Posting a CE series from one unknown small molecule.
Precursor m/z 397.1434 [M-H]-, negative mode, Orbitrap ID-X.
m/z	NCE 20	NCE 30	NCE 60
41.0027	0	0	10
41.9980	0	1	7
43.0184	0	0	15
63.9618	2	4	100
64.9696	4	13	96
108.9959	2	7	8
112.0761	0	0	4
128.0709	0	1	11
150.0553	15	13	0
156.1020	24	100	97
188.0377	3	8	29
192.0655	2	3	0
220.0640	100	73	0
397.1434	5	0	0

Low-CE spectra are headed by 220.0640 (C8H14NO4S-); high-CE spectra are headed by 63.9618 (O2S-).
Annotate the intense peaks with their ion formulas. 220.0640 C8H14NO4S-; 188.0377 C7H10NO3S-; 156.1020 C8H14NO2-; 150.0553 C8H8NO2-; 128.0709 C6H10NO2-; 64.9696 HO2S-; 63.9618 O2S-; 43.0184 C2H3O-
What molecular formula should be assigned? C18H26N2O6S
Identify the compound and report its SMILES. CCOC(=O)C1CCN(S(=O)(=O)CCNC(=O)c2ccc(OC)cc2)CC1
